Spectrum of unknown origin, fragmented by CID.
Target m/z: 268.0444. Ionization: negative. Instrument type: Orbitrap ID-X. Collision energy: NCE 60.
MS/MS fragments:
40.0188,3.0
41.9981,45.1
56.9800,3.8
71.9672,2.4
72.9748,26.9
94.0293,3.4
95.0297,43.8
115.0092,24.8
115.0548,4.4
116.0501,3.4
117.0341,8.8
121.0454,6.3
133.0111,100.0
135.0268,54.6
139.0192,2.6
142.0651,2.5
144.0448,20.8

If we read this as [M-H]-, the neutral should be 268.0444 + 1.0073 = 269.0517 Da.
13 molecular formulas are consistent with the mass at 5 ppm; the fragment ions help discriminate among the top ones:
C7H13ClFN5OS +1.3 ppm, 98%
C6H13FN5O2PS +1.9 ppm, 99%
C12H12FNO3S -1.9 ppm, 99%
Candidate C12H12FNO3S preferred (-1.9 ppm, RDBE 7); candidates such as C6H13FN5O2PS achieve the same coverage only with more heteroatom kinds.
Product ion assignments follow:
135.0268 C8H7S-, loss of C4H4FNO3
133.0111 C8H5S-, loss of C4H6FNO3
95.0297 C6H4F-, loss of C6H7NO3S
72.9748 C2HOS-, loss of C10H10FNO2
41.9981 CNO-, loss of C11H11FO2S; cyanate
Product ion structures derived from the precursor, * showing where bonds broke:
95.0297 *c1ccccc1F
Annotation: N1C(=O)C(Cc2ccccc2F)SCC1C(=O)O, C12H12FNO3S
